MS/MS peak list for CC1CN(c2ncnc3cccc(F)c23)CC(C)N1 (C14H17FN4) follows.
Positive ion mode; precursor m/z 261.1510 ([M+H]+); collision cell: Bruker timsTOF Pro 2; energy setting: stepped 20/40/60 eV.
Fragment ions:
S, over 30%: 204.094 [C11H11FN3+] / 261.152 [C14H18FN4+]. M, 5 to 30%: 147.036 [C8H4FN2+] / 149.052 [C8H6FN2+] / 177.082 / 164.063 [C8H7FN3+] / 244.125 [C14H15FN3+] / 127.030 [C8H3N2+].
